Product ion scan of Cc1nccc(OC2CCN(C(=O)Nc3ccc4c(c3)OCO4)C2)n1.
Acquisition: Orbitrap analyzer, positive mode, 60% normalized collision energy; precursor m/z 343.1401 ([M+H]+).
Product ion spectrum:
68.049,25 "C4H6N+"; 70.028,60 "C3H4NO+"; 70.065,999 "C4H8N+"; 96.044,69 "C5H6NO+"; 111.055,193 "C5H7N2O+"; 136.039,22 "C7H6NO2+"
